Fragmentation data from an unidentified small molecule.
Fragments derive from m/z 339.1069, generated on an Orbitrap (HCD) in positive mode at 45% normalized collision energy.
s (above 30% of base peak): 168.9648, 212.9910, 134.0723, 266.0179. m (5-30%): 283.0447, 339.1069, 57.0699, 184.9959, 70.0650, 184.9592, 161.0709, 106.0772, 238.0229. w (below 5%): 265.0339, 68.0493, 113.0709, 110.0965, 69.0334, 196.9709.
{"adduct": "[M+H]+", "neutral_mass": "338.0994", "fragments": "283.0447 C12H16BrN2O+; 266.0179 C12H13BrNO+; 212.9910 C9H10BrO+; 168.9648 C7H6Br+; 134.0723 C9H10O+", "formula": "C16H23BrN2O", "rdbe": "6", "smiles": "CCOc1ccc(Br)cc1CNC1CN2CCC1CC2"}
